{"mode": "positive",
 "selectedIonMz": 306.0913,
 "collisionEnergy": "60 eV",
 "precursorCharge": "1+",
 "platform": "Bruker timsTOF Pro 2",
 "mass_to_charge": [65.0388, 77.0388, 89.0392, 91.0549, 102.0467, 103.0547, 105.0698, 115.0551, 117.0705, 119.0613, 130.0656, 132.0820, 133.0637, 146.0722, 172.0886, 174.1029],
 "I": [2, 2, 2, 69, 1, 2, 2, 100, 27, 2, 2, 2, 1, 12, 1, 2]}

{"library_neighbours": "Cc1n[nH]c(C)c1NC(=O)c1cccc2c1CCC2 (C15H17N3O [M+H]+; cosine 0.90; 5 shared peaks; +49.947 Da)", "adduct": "[M+H]+", "formula": "C14H15N3O3S", "fragments": "117.0705 C9H9+, 115.0551 C9H7+, 91.0549 C7H7+", "smiles": "C1CC1c1nc(NS(=O)(=O)c2ccc3c(c2)CCC3)no1"}
